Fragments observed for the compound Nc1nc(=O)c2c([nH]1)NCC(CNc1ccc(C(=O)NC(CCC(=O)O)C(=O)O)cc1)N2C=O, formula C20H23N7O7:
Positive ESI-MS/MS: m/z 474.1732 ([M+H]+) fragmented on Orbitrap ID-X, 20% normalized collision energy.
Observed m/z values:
| m/z | intensità | assegnazione |
| :-: | :-: | :-: |
| 327.120 | 1000 | C15H15N6O3+ |
| 70.065 | 180 |  |
| 345.131 | 92 | C15H17N6O4+ |
| 60.055 | 77 |  |
| 129.102 | 48 |  |
| 86.096 | 47 |  |
